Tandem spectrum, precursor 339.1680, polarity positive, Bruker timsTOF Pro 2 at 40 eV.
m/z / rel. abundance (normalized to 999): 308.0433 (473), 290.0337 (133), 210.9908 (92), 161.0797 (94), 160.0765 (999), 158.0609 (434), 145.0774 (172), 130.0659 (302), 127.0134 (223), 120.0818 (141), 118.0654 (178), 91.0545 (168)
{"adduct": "[M+H]+", "formula": "C16H18N8O", "smiles": "Cc1cccc(-n2cc(C(=O)N3CCCC(c4nnn[nH]4)C3)nn2)c1", "name": "1-[1-(3-methylphenyl)-1H-1,2,3-triazole-4-carbonyl]-3-(1H-1,2,3,4-tetrazol-5-yl)piperidine"}
